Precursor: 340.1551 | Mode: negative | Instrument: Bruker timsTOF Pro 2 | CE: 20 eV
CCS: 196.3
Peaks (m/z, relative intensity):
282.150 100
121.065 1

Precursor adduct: [M-H]-. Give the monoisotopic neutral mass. 341.1627. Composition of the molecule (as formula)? C20H23NO4. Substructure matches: carboxylic acid; amide; benzene ring. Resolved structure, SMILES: Cc1cc(C(=O)Nc2ccccc2C(C)C)cc(C)c1OCC(=O)O. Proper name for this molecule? 2-(2,6-dimethyl-4-{[2-(propan-2-yl)phenyl]carbamoyl}phenoxy)acetic acid.
